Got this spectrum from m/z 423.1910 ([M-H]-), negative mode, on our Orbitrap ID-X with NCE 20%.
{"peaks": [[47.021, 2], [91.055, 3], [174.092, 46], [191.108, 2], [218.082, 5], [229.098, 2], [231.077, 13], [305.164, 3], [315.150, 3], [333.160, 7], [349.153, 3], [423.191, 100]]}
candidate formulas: C20H24N8O3 (+2.7 ppm), C24H28N2O5 (-3.6 ppm), C14H31F3N4O5S (+3.7 ppm); 67 CHNOPSFCl formulas within 5 ppm
formula: C24H28N2O5
fragments: 333.160 C21H21N2O2-; 231.077 C12H11N2O3-; 174.092 C11H12NO-
class: Amino acids, peptides, and analogues
smiles: CCOC(=O)C(CCc1ccccc1)NC1CCc2ccccc2N(CC(=O)O)C1=O
name: benazepril
